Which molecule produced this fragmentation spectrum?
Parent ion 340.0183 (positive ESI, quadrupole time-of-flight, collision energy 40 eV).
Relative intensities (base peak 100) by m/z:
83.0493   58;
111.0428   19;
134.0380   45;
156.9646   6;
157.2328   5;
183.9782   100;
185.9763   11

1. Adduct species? [M+H]+
2. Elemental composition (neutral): C14H14BrNO4
3. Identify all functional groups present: carboxylic acid, amide, benzene ring, aryl bromide
4. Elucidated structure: O=C(O)C(NC(=O)C1C2COCC21)c1ccccc1Br
